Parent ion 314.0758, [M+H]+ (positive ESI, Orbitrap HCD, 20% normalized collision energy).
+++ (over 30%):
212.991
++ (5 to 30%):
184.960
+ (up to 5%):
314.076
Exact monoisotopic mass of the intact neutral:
313.0677
Proposed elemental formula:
C14H20BrNO2
Fragment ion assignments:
212.991 C9H10BrO+, 184.960 C7H6BrO+
Moieties:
secondary amine, benzene ring, aryl bromide
Which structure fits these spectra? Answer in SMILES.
c1cc(CNCC2CCCO2)cc(Br)c1OCC
